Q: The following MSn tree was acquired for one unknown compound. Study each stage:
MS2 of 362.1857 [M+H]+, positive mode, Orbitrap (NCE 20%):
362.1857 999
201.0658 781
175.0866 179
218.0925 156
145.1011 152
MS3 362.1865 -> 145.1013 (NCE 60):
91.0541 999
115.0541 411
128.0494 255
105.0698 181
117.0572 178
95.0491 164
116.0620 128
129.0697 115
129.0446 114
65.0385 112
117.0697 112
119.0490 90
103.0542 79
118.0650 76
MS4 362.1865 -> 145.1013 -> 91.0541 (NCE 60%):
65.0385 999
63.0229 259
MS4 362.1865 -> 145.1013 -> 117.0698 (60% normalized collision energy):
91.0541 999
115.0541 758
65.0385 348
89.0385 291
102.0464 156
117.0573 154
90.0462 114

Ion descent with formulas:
C22H24N3O2+ -(C11H11N3O2)-> C11H13+ -(C4H6)-> C7H7+
C22H24N3O2+ -(C11H11N3O2)-> C11H13+ -(C2H4)-> C9H9+
formula	C22H23N3O2
smiles	Cn1c(=O)ccc2ccc(NC(=O)NC3(C)CCCc4ccccc43)cc21
